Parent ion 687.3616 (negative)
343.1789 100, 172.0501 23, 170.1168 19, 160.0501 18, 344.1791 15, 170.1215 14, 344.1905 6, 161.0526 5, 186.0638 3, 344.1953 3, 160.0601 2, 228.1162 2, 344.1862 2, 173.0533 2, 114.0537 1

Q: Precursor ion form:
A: [2M-H]-
Q: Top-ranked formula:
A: C18H24N4O3
Q: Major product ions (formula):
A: 343.1789 C18H23N4O3-, 172.0501 C9H6N3O-, 160.0501 C8H6N3O-
Q: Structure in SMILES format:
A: CCC(CO)NC(=O)C1CCCN(C(=O)c2ccc3[nH]ncc3c2)C1
Q: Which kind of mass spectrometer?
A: Bruker timsTOF Pro 2
Q: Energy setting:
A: 60 eV
Q: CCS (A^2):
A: 259.2
